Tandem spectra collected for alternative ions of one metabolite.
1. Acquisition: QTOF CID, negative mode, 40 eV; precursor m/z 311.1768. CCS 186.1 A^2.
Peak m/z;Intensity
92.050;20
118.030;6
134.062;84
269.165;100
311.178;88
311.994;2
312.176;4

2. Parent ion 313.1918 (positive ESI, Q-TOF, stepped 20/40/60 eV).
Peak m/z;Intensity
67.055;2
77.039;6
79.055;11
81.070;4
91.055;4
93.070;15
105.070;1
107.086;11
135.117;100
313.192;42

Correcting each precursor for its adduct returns 312.1841 from 311.1768 as [M-H]-, 312.1845 from 313.1918 as [M+H]+.
{"formula": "C19H24N2O2", "fragments": "from the [M-H]- precursor, 269.165 C17H21N2O-, 134.062 C8H8NO-, 118.030 C7H4NO-, 92.050 C6H6N-", "smiles": "CC(=O)Nc1cccc(C(=O)NC23CC4CC(CC(C4)C2)C3)c1"}
